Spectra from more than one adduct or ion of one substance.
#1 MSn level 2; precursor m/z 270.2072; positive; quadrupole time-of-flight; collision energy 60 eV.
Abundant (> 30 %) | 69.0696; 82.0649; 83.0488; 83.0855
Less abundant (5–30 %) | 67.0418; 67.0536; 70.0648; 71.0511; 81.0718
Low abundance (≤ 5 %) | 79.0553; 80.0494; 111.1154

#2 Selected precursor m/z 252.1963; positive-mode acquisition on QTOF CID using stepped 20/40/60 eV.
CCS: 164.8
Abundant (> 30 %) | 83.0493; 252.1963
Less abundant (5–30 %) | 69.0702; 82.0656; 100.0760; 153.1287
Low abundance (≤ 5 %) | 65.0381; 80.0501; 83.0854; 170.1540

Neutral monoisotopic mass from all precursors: 269.1999 from 270.2072 as [M+H]+, 269.1996 from 252.1963 as [M+H-H2O]+.
Molecular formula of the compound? C15H27NO3
Top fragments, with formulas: from the [M+H-H2O]+ precursor, 153.1287 C10H17O+; 100.0760 C5H10NO+; 83.0493 C5H7O+; 82.0656 C5H8N+; 69.0702 C5H9+
Q: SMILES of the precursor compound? CC1(C)CCCC(CC(=O)NCC2(O)CCOC2)C1
What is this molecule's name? 2-(3,3-dimethylcyclohexyl)-N-[(3-hydroxyoxolan-3-yl)methyl]acetamide
